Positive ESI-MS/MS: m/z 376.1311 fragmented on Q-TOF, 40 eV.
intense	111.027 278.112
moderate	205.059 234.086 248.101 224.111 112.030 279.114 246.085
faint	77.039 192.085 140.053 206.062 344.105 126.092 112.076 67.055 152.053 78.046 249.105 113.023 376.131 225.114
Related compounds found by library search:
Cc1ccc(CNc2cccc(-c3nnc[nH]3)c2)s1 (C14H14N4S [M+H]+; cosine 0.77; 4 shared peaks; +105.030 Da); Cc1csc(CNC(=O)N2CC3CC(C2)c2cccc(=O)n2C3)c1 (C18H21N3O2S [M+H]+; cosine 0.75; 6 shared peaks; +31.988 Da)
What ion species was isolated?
[M+H]+
Q: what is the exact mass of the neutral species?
375.1228
Formulas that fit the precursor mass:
C16H20F3N3O2S (+2.6 ppm), C15H31Cl2NOS2 (+3.8 ppm), C11H18F5N7S (-7.0 ppm), C12H16F3N9S (+9.8 ppm); 107 CHNOPSFCl formulas within 10 ppm
Based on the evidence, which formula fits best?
C16H20F3N3O2S
What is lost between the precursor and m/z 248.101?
C6H8OS
Equivalents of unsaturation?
7
Top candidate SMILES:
COC1(c2nc(CC(F)(F)F)no2)CCN(CCc2cccs2)CC1
